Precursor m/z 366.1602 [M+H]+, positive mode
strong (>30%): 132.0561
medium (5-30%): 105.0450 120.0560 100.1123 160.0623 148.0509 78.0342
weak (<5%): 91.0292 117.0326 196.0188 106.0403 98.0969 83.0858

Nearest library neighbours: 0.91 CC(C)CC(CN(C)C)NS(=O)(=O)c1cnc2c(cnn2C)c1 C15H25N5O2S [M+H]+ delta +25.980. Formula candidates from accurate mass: C16H23N5O3S (+2.1 ppm), C19H19F4N3 (+3.9 ppm), C14H28ClF3NO2P (+8.5 ppm), C15H22F3N3O4 (-9.1 ppm), C12H25ClN7O2P (+9.1 ppm); 70 CHNOPSFCl formulas within 10 ppm. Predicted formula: C16H23N5O3S. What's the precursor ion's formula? C16H24N5O3S+. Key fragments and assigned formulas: 132.0561 C7H6N3+; 120.0560 C6H6N3+; 100.1123 C6H14N+; 78.0342 C5H4N+. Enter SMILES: CC(NS(=O)(=O)c1cnc2c(cnn2C)c1)C(=O)N1CCCCC1C. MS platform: Bruker timsTOF Pro 2. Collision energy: 60 eV. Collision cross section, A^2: 186.9.
